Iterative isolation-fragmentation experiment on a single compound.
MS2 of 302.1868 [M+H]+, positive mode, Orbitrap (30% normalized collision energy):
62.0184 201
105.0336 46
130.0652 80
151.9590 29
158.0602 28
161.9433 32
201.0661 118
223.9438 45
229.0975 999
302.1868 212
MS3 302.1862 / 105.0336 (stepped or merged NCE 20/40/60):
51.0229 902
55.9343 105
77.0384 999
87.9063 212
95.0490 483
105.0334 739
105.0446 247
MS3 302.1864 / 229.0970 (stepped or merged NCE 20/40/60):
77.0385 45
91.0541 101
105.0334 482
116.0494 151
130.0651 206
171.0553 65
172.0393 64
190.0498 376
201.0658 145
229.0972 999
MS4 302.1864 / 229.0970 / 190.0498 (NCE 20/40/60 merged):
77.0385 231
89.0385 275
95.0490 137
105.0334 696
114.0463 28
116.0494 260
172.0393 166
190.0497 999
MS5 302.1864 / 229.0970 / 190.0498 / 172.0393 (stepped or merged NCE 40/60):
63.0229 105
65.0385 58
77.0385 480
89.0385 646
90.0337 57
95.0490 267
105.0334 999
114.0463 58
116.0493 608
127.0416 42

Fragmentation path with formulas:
C17H24N3O2+, minus C4H11N gives C13H13N2O2+
formula: C17H23N3O2
smiles: C(C)N(CC)CCCNC(=O)c1cc(-c2ccccc2)on1
name: N-[3-(diethylamino)propyl]-5-phenyl-3-isoxazolecarboxamide
